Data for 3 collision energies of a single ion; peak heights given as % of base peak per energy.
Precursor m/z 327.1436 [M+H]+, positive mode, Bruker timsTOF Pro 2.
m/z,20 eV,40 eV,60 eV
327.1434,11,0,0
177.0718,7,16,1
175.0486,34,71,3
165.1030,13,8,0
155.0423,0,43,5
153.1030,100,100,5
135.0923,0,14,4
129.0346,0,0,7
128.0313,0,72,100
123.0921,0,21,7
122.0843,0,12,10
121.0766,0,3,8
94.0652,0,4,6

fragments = 175.0486 C7H6F3N2+; 165.1030 C9H13N2O+; 153.1030 C8H13N2O+; 123.0921 C7H11N2+; 122.0843 C7H10N2+
formula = C15H17F3N4O
smiles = Cn1nccc1C1OCCC1CNc1ncccc1C(F)(F)F
